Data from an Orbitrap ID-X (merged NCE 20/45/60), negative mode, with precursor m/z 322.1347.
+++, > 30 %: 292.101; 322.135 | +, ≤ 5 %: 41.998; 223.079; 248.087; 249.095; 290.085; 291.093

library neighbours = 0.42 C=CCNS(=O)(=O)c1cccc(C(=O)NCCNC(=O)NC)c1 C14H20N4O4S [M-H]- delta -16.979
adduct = [M+Cl]-
formula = C11H22BN3O5
fragments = 41.998 CNO-
